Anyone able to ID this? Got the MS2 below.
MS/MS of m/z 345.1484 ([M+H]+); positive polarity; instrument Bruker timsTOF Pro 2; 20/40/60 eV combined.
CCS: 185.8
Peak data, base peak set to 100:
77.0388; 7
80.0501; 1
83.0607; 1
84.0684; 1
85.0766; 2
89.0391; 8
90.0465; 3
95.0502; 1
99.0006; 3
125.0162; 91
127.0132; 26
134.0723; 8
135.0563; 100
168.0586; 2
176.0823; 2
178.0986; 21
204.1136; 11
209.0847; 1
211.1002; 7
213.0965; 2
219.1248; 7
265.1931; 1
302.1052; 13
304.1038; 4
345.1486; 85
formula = C18H21ClN4O
smiles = O=C(c1n[nH]c2c1CCC2)N1CCN(Cc2ccccc2Cl)CC1
name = 1-[(2-chlorophenyl)methyl]-4-{1H,4H,5H,6H-cyclopenta[c]pyrazole-3-carbonyl}piperazine
